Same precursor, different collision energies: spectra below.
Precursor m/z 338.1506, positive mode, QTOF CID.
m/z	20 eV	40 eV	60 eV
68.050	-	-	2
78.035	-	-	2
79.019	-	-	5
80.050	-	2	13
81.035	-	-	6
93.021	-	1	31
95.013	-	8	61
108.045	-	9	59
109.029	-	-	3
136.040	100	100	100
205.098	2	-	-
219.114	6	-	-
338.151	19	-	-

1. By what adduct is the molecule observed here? [M+H]+
2. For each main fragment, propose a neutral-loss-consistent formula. 136.040 C7H6NO2+; 108.045 C6H6NO+; 93.021 C5H3NO+; 80.050 C5H6N+
3. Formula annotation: C19H19N3O3
4. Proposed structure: COc1ccc(C(=O)N2CCCCC2c2nc3ccccc3o2)cn1
